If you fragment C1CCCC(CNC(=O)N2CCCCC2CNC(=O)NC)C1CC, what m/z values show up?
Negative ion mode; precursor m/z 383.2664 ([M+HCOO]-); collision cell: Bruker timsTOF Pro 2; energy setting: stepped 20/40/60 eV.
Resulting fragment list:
m/e Relative annotation
111.0922 54.2 C6H11N2-
170.1298 73.5 C8H16N3O-
280.2434 8.7
337.2602 100.0 C18H33N4O2-
383.2670 43.9
CCS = 199.1
